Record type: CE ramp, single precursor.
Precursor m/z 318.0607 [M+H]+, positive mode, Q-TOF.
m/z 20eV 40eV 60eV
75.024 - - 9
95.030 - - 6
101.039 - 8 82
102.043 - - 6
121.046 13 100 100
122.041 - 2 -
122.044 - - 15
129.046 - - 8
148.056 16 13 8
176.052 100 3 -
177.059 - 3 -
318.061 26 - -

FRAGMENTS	176.052 C10H7FNO+, 148.056 C9H7FN+
FORMULA	C16H12FNO3S
SMILES	O=S(=O)(Cc1coc(-c2ccc(F)cc2)n1)c1ccccc1
